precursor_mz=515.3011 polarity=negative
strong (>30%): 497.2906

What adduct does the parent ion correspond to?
[M-H]-
Formula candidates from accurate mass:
C30H44O7 (-0.6 ppm), C31H48O2S2 (-2.3 ppm), C28H50Cl2N2S (+2.3 ppm), C23H49O10P (+4.0 ppm), C22H45FN2O10 (+4.9 ppm); 80 CHNOPSFCl formulas within 5 ppm
Molecular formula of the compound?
C30H44O7
Q: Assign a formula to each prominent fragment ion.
497.2906 C30H41O6-
What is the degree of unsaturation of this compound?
9
Classification:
Prenol lipids
Putative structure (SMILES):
CC(CC(=O)CC(C)C1CC(=O)C2(C)C3=C(C(=O)CC12C)C1(C)CCC(O)C(C)(C)C1CC3O)C(=O)O
Compound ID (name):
Ganoderic acid B
Natural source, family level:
Ganodermataceae
MS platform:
Orbitrap ID-X
Which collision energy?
NCE 20%
